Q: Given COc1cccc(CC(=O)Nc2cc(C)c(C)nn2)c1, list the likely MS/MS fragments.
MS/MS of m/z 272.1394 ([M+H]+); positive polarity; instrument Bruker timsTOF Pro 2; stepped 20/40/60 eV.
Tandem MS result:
77.0392: 4 <C6H5+>
78.0470: 3 <C6H6+>
80.0500: 4
81.0578: 4
91.0546: 9 <C7H7+>
107.0608: 3 <C6H7N2+>
121.0652: 20 <C8H9O+>
124.0875: 100 <C6H10N3+>
254.1294: 2 <C15H16N3O+>
272.1402: 37 <C15H18N3O2+>
